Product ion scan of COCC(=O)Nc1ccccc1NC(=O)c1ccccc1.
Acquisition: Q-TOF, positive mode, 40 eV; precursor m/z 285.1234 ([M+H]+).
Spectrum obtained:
77.039 / 52,
105.034 / 100,
131.061 / 9
